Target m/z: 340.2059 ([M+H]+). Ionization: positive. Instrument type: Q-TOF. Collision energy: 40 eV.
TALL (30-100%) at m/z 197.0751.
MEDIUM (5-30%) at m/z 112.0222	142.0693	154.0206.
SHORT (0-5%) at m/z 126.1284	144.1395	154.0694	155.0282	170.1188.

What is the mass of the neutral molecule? 339.1980. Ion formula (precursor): C17H30N3O2S+. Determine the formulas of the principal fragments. 197.0751 C9H13N2OS+; 154.0206 C6H6N2OS+; 112.0222 C5H6NS+. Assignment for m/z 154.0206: C6H6N2OS+. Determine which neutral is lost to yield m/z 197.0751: C8H17NO. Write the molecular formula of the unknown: C17H29N3O2S. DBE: 5. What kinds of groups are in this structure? alcohol; urea; piperidine; thiazole. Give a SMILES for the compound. CCC1(CO)CCN(C(=O)NCc2cnc(CC(C)C)s2)CC1.
